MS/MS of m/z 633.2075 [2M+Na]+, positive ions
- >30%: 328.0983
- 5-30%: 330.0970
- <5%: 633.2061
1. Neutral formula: C16H19NO3S
2. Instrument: Bruker timsTOF Pro 2
3. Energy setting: 20/40/60 eV combined
4. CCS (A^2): 252.5
